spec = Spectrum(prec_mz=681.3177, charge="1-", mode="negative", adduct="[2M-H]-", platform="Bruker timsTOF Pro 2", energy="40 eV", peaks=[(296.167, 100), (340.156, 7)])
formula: C20H23NO4
precursor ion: C40H45N2O8-
fragments: 340.156 C20H22NO4-; 296.167 C19H22NO2-
smiles: COc1ccccc1-c1ccc(C(C)NC(=O)C(C)(C)C(=O)O)cc1
